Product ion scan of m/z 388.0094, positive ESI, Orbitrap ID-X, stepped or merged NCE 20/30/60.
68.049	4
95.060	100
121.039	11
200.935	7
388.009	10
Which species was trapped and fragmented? [M+H]+. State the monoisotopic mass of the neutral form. 387.0019. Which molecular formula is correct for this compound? C17H11BrFN3O2. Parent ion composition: C17H12BrFN3O2+. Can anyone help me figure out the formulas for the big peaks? 200.935 C7H3BrFO+, 121.039 C6H5N2O+, 95.060 C5H7N2+, 68.049 C4H6N+. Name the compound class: Organooxygen compounds / Carbonyl compounds. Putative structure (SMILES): O=C(Nc1cccnc1)c1cc(C(=O)c2c(F)cccc2Br)c[nH]1. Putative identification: ERK5-IN-2.
